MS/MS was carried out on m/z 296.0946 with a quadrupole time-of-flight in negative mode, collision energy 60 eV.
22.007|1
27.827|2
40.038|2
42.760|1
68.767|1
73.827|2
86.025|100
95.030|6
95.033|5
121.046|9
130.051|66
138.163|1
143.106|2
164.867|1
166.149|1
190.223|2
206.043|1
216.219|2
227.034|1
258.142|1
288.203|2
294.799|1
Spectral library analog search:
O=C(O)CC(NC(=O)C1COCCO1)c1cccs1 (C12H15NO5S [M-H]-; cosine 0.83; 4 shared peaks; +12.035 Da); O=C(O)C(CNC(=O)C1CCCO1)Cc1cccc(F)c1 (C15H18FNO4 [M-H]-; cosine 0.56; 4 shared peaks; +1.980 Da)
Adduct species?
[M-H]-
Neutral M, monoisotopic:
297.1013
Candidate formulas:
C14H16FNO5 (+2.1 ppm), C15H12FN5O (-2.4 ppm), C8H17FN5O4P (+5.6 ppm), C15H17F2NOS (+6.7 ppm), C12H16ClN5O2 (+8.8 ppm); 31 CHNOPSFCl formulas within 10 ppm
Formula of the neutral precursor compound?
C14H16FNO5
Which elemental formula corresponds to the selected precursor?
C14H15FNO5-
Enter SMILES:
O=C(O)CC(NC(=O)C1COCCO1)c1ccc(F)cc1
Name:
3-[(1,4-dioxan-2-yl)formamido]-3-(4-fluorophenyl)propanoic acid
